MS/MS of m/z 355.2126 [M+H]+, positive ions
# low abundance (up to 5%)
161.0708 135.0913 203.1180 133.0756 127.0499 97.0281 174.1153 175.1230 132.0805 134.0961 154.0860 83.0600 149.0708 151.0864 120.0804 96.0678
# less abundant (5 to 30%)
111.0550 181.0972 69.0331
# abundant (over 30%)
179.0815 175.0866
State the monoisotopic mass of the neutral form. 354.2056. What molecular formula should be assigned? C20H26N4O2. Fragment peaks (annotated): 203.1180 C12H15N2O+, 181.0972 C9H13N2O2+, 179.0815 C9H11N2O2+, 175.0866 C10H11N2O+, 161.0708 C9H9N2O+, 135.0913 C8H11N2+, 111.0550 C5H7N2O+, 69.0331 C4H5O+. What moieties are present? amide; aniline nitrogen; benzene ring; imidazole. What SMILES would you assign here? Cn1ccnc1C1OCCC1C(=O)N1CCCN(c2ccccc2)CC1. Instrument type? Orbitrap ID-X. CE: NCE 45.
